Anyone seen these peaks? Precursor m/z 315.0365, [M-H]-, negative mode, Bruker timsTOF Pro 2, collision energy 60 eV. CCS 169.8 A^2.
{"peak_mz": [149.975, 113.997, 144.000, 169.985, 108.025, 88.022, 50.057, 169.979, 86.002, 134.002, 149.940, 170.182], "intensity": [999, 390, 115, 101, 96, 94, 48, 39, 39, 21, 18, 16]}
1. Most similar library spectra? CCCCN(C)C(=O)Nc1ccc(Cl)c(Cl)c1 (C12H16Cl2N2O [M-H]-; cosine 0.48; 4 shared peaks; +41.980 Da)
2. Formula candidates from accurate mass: C13H14ClFN2O2S (-3.4 ppm), C11H8ClF3N6 (-4.2 ppm), C18H14Cl2O (+5.1 ppm); 82 CHNOPSFCl formulas within 10 ppm
3. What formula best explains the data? C13H14ClFN2O2S
4. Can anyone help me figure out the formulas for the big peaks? 149.975 C7HClNO-, 108.025 C6H3FN-, 88.022 C3H6NS-, 86.002 C6N-
5. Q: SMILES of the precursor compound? CN(C(=O)C(=O)Nc1ccc(F)cc1Cl)C1CCSC1
